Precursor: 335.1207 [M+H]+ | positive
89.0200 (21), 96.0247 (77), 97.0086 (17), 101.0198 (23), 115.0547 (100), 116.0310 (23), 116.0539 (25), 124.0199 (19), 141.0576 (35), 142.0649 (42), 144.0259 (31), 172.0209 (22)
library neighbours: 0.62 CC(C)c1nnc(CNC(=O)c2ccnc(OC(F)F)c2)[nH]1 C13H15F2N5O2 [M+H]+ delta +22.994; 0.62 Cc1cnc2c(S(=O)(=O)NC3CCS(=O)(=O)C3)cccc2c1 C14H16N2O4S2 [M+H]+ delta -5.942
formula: C17H16F2N2O3
fragments: 142.0649 C10H8N+; 115.0547 C9H7+; 96.0247 C5H3FN+
rdbe: 10
smiles: c1ccccc1OC1CCN(C(=O)c2ccnc(OC(F)F)c2)C1
instrument: Bruker timsTOF Pro 2
collision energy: 60 eV
ccs: 175.8
